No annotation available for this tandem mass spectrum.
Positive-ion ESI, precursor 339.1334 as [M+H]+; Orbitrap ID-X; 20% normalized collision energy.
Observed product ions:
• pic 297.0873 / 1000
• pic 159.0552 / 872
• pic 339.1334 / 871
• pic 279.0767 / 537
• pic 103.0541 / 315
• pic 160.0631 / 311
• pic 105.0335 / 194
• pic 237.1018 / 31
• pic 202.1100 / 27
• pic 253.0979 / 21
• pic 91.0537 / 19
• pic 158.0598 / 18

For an [M+H]+ ion, the uncharged species has mass 339.1334 - 1.0073 = 338.1261 Da.
Against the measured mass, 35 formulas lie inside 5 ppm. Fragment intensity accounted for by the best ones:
C9H16F2N8O4 -0.4 ppm, 74%
C17H20F2N2OS -0.9 ppm, 98%
C19H18N2O4 -1.6 ppm, 99%
C10H20FN6O4P -1.9 ppm, 73%
C12H18N8O2S -3.6 ppm, 98%
The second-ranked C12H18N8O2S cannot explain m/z 237.1018, whereas C19H18N2O4 assigns it as C15H13N2O+.
The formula C19H18N2O4 best accounts for the observed fragments, at -1.6 ppm and RDBE 12.
Product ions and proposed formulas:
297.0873 C16H13N2O4+, loss of propene (C3H6)
279.0767 C16H11N2O3+, loss of C3H8O
237.1018 C15H13N2O+, loss of C4H6O3
160.0631 C9H8N2O+, loss of C10H11O3
159.0552 C9H7N2O+, loss of C10H12O3
105.0335 C7H5O+, loss of C12H14N2O3; benzoyl
103.0541 C8H7+, loss of C11H12N2O4
Which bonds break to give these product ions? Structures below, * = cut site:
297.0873 *OC(=O)c1ccc(OCc2nnc(-c3ccccc3)o2)cc1
279.0767 *C(=O)c1ccc(OCc2nnc(-c3ccccc3)o2)cc1
160.0631 *Cc1nnc(-c2ccccc2)o1
159.0552 *Cc1nnc(-c2ccccc2)o1
So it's c1cc(OCc2nnc(-c3ccccc3)o2)ccc1C(=O)OCCC, which fits C19H18N2O4.
